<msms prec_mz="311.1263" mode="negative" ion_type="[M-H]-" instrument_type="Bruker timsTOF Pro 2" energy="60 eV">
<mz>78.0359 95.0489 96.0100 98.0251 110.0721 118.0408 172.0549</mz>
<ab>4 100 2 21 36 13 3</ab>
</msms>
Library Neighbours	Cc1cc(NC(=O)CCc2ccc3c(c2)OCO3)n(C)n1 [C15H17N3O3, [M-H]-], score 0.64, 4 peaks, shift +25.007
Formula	C15H16N6O2
Fragments	118.0408 C6H4N3-, 110.0721 C5H8N3-, 78.0359 C5H4N-
Smiles	Cc1cc(NC(=O)CCc2nc(-c3ccncc3)no2)n(C)n1
